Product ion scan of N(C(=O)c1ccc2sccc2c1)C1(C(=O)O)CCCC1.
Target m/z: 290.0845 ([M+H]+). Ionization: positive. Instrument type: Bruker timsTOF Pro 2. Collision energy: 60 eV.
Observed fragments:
[89.0390, 41] [133.0112, 100][C8H5S+] [135.0063, 6] [161.0064, 10][C9H5OS+]
